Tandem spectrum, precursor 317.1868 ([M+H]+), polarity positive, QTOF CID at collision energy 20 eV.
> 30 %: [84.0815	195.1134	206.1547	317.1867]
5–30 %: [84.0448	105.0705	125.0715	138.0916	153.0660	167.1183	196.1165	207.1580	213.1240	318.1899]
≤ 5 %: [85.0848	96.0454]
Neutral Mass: 316.1787
Formula: C18H24N2O3
Name: (5R)-5-[4-(2-phenylethoxy)piperidine-1-carbonyl]pyrrolidin-2-one
Smiles: C1CN(C(=O)C2CCC(=O)N2)CCC1OCCc1ccccc1
